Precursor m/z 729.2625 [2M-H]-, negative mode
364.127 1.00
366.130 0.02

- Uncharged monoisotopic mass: 365.1351
- Top-ranked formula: C18H18F3N3O2
- Main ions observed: 364.127 C18H17F3N3O2-
- Instrument: Bruker timsTOF Pro 2
- CE: 20 eV
- Collision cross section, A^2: 266.6
